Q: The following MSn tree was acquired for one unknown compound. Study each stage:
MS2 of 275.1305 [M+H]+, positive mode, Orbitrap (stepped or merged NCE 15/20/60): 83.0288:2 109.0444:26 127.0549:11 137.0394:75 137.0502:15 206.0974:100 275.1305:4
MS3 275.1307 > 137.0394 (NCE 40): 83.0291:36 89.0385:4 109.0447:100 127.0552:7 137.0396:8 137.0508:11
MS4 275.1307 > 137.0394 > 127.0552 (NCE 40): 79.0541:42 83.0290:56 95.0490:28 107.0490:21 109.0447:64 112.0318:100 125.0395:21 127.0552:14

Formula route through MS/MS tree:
C14H16FN4O+ -(C6H10N4)-> C8H6FO+
Question: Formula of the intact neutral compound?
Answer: C14H15FN4O
Question: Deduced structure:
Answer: Cc1cc(C(=O)NC2CC(n3cncn3)C2)ccc1F
